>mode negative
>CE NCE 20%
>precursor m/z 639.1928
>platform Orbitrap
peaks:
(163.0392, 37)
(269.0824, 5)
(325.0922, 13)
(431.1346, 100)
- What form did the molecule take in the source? [M+HCOO]-
- Monoisotopic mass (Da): 594.1949
- Parent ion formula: C29H35O16-
- Can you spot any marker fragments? 163.0392 = coumarate
- From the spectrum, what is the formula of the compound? C28H34O14
- Please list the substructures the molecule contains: ester, alcohol, glycoside, benzene ring
- What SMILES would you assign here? C(OC(=O)C=Cc1ccc(OC2OC(CO)C(O)C(O)C2O)cc1)c1ccc(OC2OC(CO)C(O)C(O)C2O)cc1
- Name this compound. Shancigusin I
